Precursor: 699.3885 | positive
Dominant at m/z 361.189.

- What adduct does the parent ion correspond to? [2M+Na]+
- What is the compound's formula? C21H26N2O2
- MS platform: Bruker timsTOF Pro 2
- Collision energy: 20 eV
- Collision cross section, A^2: 261.1
